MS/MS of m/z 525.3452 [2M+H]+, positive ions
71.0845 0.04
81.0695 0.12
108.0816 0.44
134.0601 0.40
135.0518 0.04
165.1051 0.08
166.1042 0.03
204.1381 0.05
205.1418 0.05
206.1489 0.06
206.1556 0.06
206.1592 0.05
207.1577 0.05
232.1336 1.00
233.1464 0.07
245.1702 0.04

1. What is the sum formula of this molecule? C15H22N2O2
2. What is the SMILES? CNC(=O)c1cccc(NC(=O)CCC(C)C)c1C
3. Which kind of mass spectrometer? Bruker timsTOF Pro 2
4. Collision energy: 60 eV
5. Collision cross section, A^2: 232.0
